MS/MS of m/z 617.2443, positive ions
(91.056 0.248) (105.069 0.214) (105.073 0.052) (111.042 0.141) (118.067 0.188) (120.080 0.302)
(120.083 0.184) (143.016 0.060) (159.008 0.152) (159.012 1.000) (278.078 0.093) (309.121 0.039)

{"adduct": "[2M+H]+", "neutral_mass": "308.1195", "formula": "C15H20N2O3S", "precursor_ion": "C30H41N4O6S2+", "fragments": "159.012 C6H7O3S+; 143.016 C6H7O2S+; 120.080 C8H10N+; 118.067 C8H8N+; 105.069 C8H9+; 91.056 C7H7+", "diagnostic_ions": "91.056 = benzyl/tropylium", "groups": "secondary amine; sulfonamide; benzene ring; furan", "smiles": "CNCc1ccc(CNS(=O)(=O)c2cc(C)oc2C)cc1", "instrument": "Bruker timsTOF Pro 2", "collision_energy": "60 eV", "ccs": "242.5"}
